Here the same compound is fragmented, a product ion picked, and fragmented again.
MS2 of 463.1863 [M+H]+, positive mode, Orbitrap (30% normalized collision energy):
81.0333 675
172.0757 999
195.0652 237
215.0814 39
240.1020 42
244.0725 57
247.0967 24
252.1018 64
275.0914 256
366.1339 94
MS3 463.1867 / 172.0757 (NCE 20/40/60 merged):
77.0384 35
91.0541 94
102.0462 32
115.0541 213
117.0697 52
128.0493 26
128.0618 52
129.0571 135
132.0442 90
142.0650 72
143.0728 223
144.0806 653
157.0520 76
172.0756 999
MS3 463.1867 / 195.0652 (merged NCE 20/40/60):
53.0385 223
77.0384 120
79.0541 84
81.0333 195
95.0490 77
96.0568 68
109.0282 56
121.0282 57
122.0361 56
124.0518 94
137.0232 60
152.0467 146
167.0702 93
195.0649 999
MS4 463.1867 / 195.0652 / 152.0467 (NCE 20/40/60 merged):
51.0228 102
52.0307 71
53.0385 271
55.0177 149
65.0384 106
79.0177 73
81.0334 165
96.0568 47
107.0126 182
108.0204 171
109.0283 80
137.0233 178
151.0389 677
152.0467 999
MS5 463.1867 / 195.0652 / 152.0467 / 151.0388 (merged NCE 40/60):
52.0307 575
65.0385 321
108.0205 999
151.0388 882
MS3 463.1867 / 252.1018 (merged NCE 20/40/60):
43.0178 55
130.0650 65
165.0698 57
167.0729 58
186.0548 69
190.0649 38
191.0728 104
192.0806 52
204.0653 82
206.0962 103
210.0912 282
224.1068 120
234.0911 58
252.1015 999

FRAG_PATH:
C26H27N2O6+, minus C15H17NO5 gives C11H10NO+
C26H27N2O6+, minus C16H16N2O2 gives C10H11O4+, minus C2H3O gives C8H8O3+, minus H gives C8H7O3+
C26H27N2O6+, minus C10H13NO4 gives C16H14NO2+
Question: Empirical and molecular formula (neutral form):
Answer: C26H26N2O6
Question: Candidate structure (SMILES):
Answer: COc1cc(C(=O)N(Cc2ccco2)Cc2cc3ccc(C)cc3[nH]c2=O)cc(OC)c1OC
